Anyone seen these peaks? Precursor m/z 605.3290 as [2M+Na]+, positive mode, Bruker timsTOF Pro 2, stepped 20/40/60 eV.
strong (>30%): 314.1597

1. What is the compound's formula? C14H21N5O2
